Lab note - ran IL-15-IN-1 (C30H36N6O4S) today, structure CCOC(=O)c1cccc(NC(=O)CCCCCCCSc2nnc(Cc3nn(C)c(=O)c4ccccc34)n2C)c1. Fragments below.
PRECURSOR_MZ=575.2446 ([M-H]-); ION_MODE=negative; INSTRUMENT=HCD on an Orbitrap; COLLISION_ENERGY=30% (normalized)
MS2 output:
**>30%** 285.0680,286.0757 [C13H12N5OS-]
**5-30%** 575.2440 [C30H35N6O4S-]
**<5%** 284.0603 [C13H10N5OS-],288.1597 [C17H22NO3-],298.0755 [C14H12N5OS-],320.1314 [C17H22NO3S-],410.1655 [C21H24N5O2S-]
